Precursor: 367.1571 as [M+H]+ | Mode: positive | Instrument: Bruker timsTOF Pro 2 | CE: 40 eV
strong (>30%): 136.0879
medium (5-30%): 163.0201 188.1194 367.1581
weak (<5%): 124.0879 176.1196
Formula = C20H19FN4O2
Smiles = Cc1cc(N2CC3C(C2)C3NC(=O)c2cc3cc(F)ccc3o2)nc(C)n1
